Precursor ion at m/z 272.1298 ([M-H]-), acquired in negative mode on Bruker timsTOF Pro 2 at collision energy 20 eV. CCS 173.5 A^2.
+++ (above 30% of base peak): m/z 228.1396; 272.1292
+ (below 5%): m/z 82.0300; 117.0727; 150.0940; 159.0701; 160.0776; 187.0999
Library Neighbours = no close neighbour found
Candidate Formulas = C16H19NO3 (+2.1 ppm), C11H20ClN5O (+5.3 ppm), C10H20N5O2P (+5.9 ppm), C14H16FN5 (-6.9 ppm), C9H16FN7O2 (+7.8 ppm); 13 CHNOPSFCl formulas within 10 ppm
Formula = C16H19NO3
Smiles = C=CCN(C(=O)c1cccc(C(=O)O)c1)C1CCCC1
